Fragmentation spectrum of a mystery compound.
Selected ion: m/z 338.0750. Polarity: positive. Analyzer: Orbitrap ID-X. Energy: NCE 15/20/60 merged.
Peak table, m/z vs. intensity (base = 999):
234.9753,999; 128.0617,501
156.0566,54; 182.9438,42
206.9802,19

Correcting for [M+H]+, the parent compound comes out at 338.0750 - 1.0073 = 337.0677 Da.
Elemental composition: C16H20BrNO2, -0.1 ppm, RDBE 7.
Given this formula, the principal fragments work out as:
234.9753 C11H8BrO+, loss of C5H13NO
156.0566 C11H8O+, loss of C5H13BrNO
128.0617 C10H8+, loss of C6H13BrNO2
The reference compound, CCOCCCNCc1ccc(-c2ccc(Br)cc2)o1, has the formula C16H20BrNO2.
